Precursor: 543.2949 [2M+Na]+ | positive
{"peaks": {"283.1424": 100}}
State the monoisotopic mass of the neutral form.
260.1525
Which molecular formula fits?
C15H20N2O2
MS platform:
Bruker timsTOF Pro 2
Collision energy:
20 eV
CCS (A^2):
235.0
